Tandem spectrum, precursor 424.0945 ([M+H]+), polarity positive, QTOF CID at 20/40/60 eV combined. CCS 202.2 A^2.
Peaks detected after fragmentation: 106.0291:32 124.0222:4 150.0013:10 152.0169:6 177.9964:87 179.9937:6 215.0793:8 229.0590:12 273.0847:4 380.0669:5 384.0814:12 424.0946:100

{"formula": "C19H16F3N3O3S", "smiles": "O=C(Nc1ccc(N2CCOCC2)cc1C(F)(F)F)c1csc(-c2ccco2)n1"}
